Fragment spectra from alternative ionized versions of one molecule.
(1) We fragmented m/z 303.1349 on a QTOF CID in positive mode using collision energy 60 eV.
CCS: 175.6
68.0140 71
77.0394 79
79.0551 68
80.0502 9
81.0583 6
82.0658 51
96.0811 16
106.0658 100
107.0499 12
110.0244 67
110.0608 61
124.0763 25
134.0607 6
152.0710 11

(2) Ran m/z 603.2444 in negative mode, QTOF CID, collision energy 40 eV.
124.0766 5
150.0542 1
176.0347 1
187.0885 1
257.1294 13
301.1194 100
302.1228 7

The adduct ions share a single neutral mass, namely 302.1276 from 303.1349 as [M+H]+, 302.1258 from 603.2444 as [2M-H]-.
{"formula": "C16H18N2O4", "fragments": "from the [M+H]+ precursor, 110.0608 C6H8NO+; 110.0244 C5H4NO2+; 106.0658 C7H8N+; 79.0551 C6H7+; 77.0394 C6H5+", "smiles": "Cc1ccc(C(=O)O)cc1NC(=O)c1nc(C(C)C)oc1C"}
